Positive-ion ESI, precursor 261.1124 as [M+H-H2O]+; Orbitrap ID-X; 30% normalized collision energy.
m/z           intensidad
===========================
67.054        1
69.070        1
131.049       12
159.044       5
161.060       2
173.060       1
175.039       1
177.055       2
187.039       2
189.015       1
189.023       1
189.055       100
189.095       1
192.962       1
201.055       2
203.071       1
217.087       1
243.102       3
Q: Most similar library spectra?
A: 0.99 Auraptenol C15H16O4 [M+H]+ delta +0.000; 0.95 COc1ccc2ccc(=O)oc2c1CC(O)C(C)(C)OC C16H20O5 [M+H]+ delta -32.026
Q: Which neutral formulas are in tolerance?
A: C11H14F4N4 (+0.8 ppm), C15H18O5 (+1.0 ppm), C12H19FO6 (-3.2 ppm), C8H16ClFN8 (-4.9 ppm); 12 CHNOPSFCl formulas within 5 ppm
Q: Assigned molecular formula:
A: C15H18O5
Q: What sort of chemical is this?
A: Phenylpropanoids and polyketides > Coumarins and derivatives
Q: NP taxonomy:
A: Shikimates and Phenylpropanoids; Coumarins
Q: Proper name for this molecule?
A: Meranzin
Q: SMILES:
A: COc1ccc2ccc(=O)oc2c1CC(O)C(C)(C)O
